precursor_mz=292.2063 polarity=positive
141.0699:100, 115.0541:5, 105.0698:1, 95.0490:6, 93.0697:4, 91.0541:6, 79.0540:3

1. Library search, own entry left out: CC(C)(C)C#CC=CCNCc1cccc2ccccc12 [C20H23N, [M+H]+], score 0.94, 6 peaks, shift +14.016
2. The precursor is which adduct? [M+H]+
3. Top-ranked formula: C21H25N
4. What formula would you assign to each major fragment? 141.0699 C11H9+, 115.0541 C9H7+, 93.0697 C7H9+, 91.0541 C7H7+, 79.0540 C6H7+
5. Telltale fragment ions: 91.0541 = benzyl/tropylium
6. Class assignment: Benzenoids / Naphthalenes
7. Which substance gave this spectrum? terbinafine
8. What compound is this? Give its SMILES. CN(CC=CC#CC(C)(C)C)Cc1cccc2ccccc12
9. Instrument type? Orbitrap ID-X
10. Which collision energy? 60% (normalized)
